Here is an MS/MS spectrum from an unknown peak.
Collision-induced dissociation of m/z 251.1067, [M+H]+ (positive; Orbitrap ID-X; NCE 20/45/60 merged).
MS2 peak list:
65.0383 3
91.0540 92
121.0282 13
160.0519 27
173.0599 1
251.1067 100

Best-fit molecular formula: C17H14O2. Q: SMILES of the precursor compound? O=c1cc(CCc2ccccc2)oc2ccccc12. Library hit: 2-(2-Phenylethyl)chromone. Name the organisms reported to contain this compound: Aquilaria malaccensis, Aquilaria sinensis.
